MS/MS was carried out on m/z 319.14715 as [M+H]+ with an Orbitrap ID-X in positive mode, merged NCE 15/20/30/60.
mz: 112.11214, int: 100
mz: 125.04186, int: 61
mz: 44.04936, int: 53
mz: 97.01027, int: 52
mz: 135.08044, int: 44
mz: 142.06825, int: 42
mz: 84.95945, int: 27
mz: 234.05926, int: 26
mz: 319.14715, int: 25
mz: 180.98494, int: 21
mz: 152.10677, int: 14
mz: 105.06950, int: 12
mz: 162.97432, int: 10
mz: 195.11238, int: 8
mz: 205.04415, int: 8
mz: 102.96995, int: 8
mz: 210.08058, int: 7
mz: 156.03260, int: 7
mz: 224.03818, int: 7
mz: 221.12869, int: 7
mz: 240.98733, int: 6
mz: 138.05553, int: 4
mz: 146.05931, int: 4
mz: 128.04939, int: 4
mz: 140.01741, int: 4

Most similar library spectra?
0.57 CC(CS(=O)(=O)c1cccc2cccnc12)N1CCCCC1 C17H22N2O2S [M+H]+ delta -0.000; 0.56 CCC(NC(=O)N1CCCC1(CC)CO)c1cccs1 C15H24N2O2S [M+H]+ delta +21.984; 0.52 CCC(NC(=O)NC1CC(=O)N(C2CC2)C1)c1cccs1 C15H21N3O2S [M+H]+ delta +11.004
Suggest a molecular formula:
C17H22N2O2S
Main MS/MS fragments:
125.04186 C7H9S+, 97.01027 C5H5S+, 44.04936 C2H6N+
Substructures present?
methoxy; urea; benzene ring; thiophene
Proposed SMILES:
c1csc(CC(C)NC(=O)NCCc2ccc(OC)cc2)c1
